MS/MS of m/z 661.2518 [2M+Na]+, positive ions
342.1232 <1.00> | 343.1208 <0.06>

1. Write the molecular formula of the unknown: C19H17N3O2
2. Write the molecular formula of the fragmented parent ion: C38H34N6NaO4+
3. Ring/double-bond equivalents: 13
4. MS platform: Bruker timsTOF Pro 2
5. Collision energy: 20 eV
6. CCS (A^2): 258.4
